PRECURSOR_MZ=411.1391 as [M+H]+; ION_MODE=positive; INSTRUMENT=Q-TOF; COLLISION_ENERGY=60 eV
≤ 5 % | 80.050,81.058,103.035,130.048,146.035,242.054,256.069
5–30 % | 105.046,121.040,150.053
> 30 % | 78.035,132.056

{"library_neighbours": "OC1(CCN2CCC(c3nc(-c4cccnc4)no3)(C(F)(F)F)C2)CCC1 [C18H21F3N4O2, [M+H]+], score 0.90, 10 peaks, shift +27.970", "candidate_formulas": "C17H17F3N6O3 (+1.0 ppm), C12H21ClF2N10S (-2.4 ppm), C17H20F2N6O2S (-4.5 ppm), C13H23ClF4N4O4 (-6.3 ppm), C15H24F5O5P (+9.0 ppm); 195 CHNOPSFCl formulas within 10 ppm", "formula": "C17H17F3N6O3", "fragments": "242.054 C10H7F3N3O+, 150.053 C6H7F3N+", "smiles": "COCc1noc(CN2CCC(c3nc(-c4cccnc4)no3)(C(F)(F)F)C2)n1"}
